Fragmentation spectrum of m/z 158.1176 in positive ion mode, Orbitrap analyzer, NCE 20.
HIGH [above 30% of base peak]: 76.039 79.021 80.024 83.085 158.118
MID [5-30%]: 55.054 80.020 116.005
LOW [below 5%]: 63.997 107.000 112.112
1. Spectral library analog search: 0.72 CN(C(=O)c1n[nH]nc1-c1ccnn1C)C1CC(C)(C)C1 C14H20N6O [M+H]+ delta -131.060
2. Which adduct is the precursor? [M+H]+
3. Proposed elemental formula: C8H15NO2
4. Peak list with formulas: 83.085 C6H11+, 76.039 C2H6NO2+, 55.054 C4H7+
5. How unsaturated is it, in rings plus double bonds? 2
6. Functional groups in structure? carboxylic acid; secondary amine
7. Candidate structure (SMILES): C(=O)(O)CNC1CCCCC1
8. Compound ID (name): N-cyclohexylglycine
